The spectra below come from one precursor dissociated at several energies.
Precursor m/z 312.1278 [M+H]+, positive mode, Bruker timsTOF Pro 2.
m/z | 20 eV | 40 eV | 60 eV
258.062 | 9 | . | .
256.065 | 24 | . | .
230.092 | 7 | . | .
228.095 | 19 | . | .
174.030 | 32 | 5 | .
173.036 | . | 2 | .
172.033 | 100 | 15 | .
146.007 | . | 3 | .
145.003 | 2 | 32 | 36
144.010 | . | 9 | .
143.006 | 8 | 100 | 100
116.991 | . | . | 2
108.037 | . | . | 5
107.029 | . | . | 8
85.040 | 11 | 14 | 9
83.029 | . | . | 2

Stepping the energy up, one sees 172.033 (C8H8ClFN+) lose its lead to 143.006 (C7H5ClF+).
- Anyone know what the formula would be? C15H19ClFN3O
- SMILES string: Cc1nnc(CN(Cc2cc(F)ccc2Cl)C(C)(C)C)o1
